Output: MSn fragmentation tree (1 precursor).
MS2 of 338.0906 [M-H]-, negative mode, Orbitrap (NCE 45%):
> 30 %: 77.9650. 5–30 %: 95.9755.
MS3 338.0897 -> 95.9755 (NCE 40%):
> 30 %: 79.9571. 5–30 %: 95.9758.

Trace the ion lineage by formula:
C12H20NO8S- -(C12H18O5)-> H2NO3S-
Question: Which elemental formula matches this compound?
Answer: C12H21NO8S
Question: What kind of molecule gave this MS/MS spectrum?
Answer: Dioxolopyrans
Question: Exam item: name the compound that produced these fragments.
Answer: topiramate
Question: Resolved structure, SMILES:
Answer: CC1(C)OC2COC3(COS(N)(=O)=O)OC(C)(C)OC3C2O1
